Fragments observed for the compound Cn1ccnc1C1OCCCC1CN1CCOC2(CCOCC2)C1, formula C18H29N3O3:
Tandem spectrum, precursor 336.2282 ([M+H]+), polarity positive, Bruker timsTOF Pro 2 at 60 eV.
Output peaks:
strong (>30%): 179.1187 111.0557 97.0653
medium (5-30%): 170.1185 79.0542 83.0606 110.0966 77.0386 151.0870 67.0545 69.0699 133.0770 96.0681 95.0612 123.0912 121.0769
